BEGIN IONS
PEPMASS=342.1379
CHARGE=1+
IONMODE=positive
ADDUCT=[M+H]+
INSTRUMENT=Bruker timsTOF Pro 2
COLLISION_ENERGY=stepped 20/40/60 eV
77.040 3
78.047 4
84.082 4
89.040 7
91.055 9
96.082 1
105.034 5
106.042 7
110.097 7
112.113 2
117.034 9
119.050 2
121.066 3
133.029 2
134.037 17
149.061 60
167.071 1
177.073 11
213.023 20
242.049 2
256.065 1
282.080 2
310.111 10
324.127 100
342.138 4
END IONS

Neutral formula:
C16H23NO5S
Suggested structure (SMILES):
COC(=O)c1cc(S(=O)(=O)N2CCCCC2C(C)O)ccc1C
Best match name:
methyl 5-{[2-(1-hydroxyethyl)piperidin-1-yl]sulfonyl}-2-methylbenzoate
